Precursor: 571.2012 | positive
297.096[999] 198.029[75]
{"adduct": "[2M+Na]+", "neutral_mass": "274.1066", "formula": "C13H14N4O3", "precursor_ion": "C26H28N8NaO6+", "smiles": "O=C(c1cc(Cn2cccn2)on1)N1CCC12COC2", "name": "1-{5-[(1H-pyrazol-1-yl)methyl]-1,2-oxazole-3-carbonyl}-6-oxa-1-azaspiro[3.3]heptane", "instrument": "Bruker timsTOF Pro 2", "collision_energy": "40 eV", "ccs": "226.1"}
